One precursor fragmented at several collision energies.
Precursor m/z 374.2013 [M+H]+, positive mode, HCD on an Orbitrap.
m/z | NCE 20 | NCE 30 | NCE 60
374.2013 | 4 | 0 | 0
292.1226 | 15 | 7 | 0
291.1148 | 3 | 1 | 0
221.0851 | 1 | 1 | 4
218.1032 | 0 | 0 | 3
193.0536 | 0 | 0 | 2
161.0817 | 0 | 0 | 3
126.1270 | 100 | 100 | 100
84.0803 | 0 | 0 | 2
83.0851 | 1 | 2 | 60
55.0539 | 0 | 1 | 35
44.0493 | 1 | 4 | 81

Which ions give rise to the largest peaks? 292.1226 C13H18N5OS+, 126.1270 C8H16N+, 83.0851 C6H11+, 55.0539 C4H7+, 44.0493 C2H6N+. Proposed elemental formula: C19H27N5OS. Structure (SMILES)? CN(Cc1nc(-c2ccc(N3CCSCC3)nc2)no1)C1CCCCC1.
